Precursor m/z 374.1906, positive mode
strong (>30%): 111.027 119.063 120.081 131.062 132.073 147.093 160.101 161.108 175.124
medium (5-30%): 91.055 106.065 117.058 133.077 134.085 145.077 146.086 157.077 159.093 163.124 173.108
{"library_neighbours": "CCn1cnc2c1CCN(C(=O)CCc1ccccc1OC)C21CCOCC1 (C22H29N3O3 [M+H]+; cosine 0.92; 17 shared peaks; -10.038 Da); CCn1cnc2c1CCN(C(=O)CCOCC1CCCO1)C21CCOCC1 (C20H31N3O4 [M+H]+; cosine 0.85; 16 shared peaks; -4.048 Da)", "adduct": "[M+H]+", "candidate_formulas": "C20H27N3O2S (+2.5 ppm), C20H24FN3O3 (+8.5 ppm), C13H32N3O5PS (+8.8 ppm), C10H22F3N9O3 (+9.5 ppm); 67 CHNOPSFCl formulas within 10 ppm", "formula": "C20H27N3O2S", "smiles": "O1CCC2(CC1)c1ncn(CC)c1CCN2C(=O)CCc1ccc(C)s1", "instrument": "Bruker timsTOF Pro 2", "collision_energy": "60 eV", "ccs": "187.5"}
